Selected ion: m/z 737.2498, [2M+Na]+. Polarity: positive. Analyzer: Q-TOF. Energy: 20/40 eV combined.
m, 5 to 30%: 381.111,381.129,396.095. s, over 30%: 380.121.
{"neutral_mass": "357.1300", "formula": "C16H18F3N3O3", "rdbe": "8"}
